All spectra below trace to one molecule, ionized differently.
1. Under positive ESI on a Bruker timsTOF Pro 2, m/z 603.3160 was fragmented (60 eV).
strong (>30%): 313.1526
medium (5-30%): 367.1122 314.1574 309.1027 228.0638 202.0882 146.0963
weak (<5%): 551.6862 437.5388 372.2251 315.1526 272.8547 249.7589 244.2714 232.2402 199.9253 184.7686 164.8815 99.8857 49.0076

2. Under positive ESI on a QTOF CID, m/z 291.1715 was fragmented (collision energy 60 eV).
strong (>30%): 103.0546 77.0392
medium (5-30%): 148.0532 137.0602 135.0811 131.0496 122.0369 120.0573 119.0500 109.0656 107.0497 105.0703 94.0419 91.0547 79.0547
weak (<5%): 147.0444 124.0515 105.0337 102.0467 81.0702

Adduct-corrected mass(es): 290.1634 from 603.3160 as [2M+Na]+; 290.1642 from 291.1715 as [M+H]+.
1. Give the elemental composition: C16H22N2O3
2. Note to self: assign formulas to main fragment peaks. from the [M+H]+ precursor, 122.0369 C7H6O2+; 105.0703 C8H9+; 103.0546 C8H7+; 91.0547 C7H7+; 77.0392 C6H5+
3. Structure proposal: COc1cccc2c1OCC(NC(=O)NC1CCCC1)C2
